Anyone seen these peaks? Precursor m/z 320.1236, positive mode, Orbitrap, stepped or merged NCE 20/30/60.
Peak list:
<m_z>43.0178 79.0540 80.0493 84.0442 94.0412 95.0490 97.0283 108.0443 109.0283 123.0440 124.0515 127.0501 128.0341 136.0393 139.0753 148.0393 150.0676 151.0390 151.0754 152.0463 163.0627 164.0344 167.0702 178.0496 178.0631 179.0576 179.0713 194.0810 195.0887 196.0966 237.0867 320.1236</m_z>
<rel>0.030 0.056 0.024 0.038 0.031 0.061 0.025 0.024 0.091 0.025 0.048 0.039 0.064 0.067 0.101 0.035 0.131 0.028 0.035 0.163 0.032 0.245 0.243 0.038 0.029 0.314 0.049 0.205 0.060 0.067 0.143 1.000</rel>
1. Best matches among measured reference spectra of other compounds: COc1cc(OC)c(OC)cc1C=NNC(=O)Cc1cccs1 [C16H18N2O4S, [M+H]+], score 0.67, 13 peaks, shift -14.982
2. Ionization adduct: [M+H]+
3. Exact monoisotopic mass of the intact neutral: 319.1168
4. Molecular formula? C15H17N3O5
5. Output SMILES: COc1cc(OC)c(OC)cc1C=NNC(=O)c1cc(C)on1
